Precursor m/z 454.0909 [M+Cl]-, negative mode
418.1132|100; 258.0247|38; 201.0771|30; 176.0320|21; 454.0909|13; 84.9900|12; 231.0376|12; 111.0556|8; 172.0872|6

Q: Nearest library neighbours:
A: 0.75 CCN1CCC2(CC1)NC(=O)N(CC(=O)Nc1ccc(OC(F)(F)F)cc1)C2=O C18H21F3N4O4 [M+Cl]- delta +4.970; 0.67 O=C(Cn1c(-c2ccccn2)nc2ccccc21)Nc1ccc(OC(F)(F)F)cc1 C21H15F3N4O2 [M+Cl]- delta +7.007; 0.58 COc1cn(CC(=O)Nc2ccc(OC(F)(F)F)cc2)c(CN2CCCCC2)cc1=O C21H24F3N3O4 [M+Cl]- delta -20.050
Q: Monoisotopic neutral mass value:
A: 419.1205
Q: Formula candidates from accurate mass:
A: C19H16F3N5O3 (+2.3 ppm), C14H27Cl2N3O7 (-2.6 ppm), C10H23Cl2F4N7O2 (-2.7 ppm), C19H19F2N5O2S (-3.0 ppm), C14H22F4N3O5P (-4.3 ppm); 98 CHNOPSFCl formulas within 5 ppm
Q: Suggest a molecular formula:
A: C19H16F3N5O3
Q: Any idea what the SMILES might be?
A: n1(CC(=O)Nc2ccc(OC(F)(F)F)cc2)nc(-c2cccnc2)n(C2CC2)c1=O
Q: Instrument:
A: Orbitrap ID-X
Q: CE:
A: merged NCE 15/20/60
